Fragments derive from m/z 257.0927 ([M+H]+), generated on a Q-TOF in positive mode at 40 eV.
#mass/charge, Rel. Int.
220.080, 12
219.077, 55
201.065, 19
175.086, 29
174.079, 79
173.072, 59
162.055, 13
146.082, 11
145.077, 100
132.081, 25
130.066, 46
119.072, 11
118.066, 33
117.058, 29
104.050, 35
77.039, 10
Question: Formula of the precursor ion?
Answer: C14H13N2O3+
Question: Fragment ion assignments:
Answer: 174.079 C10H10N2O+, 173.072 C10H9N2O+, 145.077 C9H9N2+
Question: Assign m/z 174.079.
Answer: C10H10N2O+
Question: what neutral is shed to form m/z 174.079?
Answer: C4H3O2
Question: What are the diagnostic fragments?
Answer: 77.039 = phenyl
Question: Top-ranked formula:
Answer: C14H12N2O3
Question: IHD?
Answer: 10
Question: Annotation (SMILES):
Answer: C#CCOC(=O)c1ccc(-n2c(C)c[nH]c2=O)cc1
